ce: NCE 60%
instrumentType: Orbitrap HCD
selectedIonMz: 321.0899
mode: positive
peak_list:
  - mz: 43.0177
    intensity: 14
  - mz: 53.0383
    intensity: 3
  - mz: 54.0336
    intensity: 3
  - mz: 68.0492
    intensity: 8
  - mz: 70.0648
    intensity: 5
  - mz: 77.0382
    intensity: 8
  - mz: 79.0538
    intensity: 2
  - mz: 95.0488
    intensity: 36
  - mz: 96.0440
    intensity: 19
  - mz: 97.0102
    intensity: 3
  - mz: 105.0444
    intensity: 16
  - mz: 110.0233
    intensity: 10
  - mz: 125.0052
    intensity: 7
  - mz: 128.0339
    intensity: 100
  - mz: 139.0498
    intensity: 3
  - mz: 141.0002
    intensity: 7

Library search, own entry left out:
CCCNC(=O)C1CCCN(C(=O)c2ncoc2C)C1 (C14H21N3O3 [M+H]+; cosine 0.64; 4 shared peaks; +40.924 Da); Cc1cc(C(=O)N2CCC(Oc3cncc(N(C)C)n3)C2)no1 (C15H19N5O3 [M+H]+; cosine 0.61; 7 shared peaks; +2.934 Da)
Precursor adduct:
[M+H]+
Formula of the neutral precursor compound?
C15H16N2O4S
Can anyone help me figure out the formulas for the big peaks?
110.0233 C5H4NO2+; 105.0444 C6H5N2+; 96.0440 C5H6NO+; 77.0382 C6H5+; 68.0492 C4H6N+
Which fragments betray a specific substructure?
77.0382 = phenyl, 70.0648 = pyrrolinium (proline/pyrrolidine immonium)
Total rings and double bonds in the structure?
9
Q: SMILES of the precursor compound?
Cc1cc(C(=O)N2CCC(S(=O)(=O)c3ccccc3)C2)no1
